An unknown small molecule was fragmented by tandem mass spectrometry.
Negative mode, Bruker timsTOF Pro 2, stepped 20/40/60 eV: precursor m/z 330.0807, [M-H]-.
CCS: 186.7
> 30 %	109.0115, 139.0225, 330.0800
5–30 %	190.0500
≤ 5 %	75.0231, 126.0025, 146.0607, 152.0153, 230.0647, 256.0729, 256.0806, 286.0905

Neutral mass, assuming [M-H]-: 330.0807 + 1.0073 = 331.0880 Da.
Candidates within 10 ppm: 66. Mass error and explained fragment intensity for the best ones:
C17H17NO4S +0.4 ppm, 100%
C14H18FNO5S -3.0 ppm, 100%
C12H12F3N5O3 -3.8 ppm, 100%
Explained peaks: C17H17NO4S ties C12H12F3N5O3. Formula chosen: C17H17NO4S (+0.4 ppm, RDBE 10).
With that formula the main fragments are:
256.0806 C15H14NOS-, loss of C2H2O3
190.0500 C10H8NO3-, loss of C7H8OS
146.0607 C9H8NO-, loss of C8H8O3S
139.0225 C7H7OS-, loss of C10H9NO3
109.0115 C6H5S-, loss of C11H11NO4
Everything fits O=C(O)c1cccc(CCNC(=O)c2cc3c(s2)CCOC3)c1, a C17H17NO4S molecule.
